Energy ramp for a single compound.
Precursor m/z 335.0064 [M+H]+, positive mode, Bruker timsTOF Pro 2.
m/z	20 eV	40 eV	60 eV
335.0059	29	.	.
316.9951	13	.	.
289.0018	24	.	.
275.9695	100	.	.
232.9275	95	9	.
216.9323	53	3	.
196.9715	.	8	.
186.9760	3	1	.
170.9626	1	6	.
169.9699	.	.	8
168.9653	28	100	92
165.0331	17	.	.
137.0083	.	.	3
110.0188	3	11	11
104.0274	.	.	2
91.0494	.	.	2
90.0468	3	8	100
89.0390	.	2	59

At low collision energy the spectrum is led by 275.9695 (C9H11BrNO2S+); at high energy, 90.0468 (C7H6+) takes over.
Question: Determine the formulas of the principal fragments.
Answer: 316.9951 C11H14BrN2O2S+; 289.0018 C10H14BrN2OS+; 275.9695 C9H11BrNO2S+; 232.9275 C7H6BrO2S+; 216.9323 C7H6BrOS+; 168.9653 C7H6Br+; 165.0331 C4H9N2O3S+; 110.0188 C6H6S+
Question: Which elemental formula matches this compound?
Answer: C11H15BrN2O3S
Question: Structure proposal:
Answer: CNC(=O)C(C)NS(=O)(=O)c1ccc(Br)cc1C
